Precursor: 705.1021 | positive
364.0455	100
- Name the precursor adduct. [2M+Na]+
- Neutral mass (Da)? 341.0556
- Formula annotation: C15H16FNO3S2
- Looking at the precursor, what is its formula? C30H32F2N2NaO6S4+
- Which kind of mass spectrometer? Bruker timsTOF Pro 2
- CE: stepped 20/40/60 eV
- CCS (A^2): 239.1
